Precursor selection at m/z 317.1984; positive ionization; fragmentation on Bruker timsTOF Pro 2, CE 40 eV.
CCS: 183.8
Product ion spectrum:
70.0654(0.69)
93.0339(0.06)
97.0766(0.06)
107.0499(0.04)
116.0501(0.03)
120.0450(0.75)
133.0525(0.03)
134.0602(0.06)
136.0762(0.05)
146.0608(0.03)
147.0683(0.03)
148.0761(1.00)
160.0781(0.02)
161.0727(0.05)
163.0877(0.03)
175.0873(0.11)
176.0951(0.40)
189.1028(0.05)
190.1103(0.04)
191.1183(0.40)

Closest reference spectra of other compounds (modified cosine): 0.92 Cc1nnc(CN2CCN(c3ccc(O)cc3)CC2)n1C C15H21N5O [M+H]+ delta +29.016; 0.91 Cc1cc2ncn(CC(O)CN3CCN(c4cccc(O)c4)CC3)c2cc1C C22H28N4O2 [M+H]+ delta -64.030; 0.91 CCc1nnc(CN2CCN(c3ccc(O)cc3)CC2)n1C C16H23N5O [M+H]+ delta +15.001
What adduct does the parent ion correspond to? [M+H]+
Enter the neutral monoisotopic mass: 316.1899
Which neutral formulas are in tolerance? C14H25FN4O3 (+0.2 ppm), C17H24N4O2 (+3.8 ppm), C17H32OS2 (+5.3 ppm); 19 CHNOPSFCl formulas within 10 ppm
Best-fit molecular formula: C17H24N4O2
Q: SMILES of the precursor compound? N1(c2ccc(O)cc2)CCN(Cc2noc(CC(C)C)n2)CC1
Q: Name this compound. 4-(4-{[5-(2-methylpropyl)-1,2,4-oxadiazol-3-yl]methyl}piperazin-1-yl)phenol
